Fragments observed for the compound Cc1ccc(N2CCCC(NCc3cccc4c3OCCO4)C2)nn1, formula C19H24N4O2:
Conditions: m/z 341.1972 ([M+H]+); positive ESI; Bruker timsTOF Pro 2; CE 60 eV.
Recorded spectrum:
**> 30 %** 77.0385; 105.0336; 148.0874; 149.0600
**5–30 %** 91.0542; 93.0448; 93.0698; 95.0605; 103.0544; 107.0496; 107.0608; 121.0669; 122.0713; 123.0442; 131.0496; 134.0715; 176.1185
**≤ 5 %** 93.0335
CCS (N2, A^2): 179.7
